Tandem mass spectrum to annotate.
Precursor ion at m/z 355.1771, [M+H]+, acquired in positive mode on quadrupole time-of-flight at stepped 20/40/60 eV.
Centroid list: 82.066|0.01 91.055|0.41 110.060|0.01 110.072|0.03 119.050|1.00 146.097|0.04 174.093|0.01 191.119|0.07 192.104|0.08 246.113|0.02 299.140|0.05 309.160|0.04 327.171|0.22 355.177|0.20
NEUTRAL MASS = 354.1692
PRECURSOR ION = C19H23N4O3+
FRAGMENTS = 192.104 C11H14NO2+, 146.097 C10H12N+, 119.050 C8H7O+, 110.072 C5H8N3+, 91.055 C7H7+
FORMULA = C19H22N4O3
GROUPS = carboxylic acid; amide; benzene ring
SMILES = Cc1ccc(C(=O)NC2CC(C(=O)O)CC2n2cc(C3CC3)nn2)cc1
